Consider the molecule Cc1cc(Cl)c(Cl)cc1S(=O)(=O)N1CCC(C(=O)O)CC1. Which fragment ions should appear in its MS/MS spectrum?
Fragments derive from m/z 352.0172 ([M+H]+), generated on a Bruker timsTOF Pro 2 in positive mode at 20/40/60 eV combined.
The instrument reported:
over 30% | 158.976 [C7H5Cl2+]; 306.012 [C12H14Cl2NO2S+]
5 to 30% | 122.999 [C7H4Cl+]; 124.007; 222.937 [C7H5Cl2O2S+]; 251.962; 253.964; 334.008 [C13H14Cl2NO3S+]
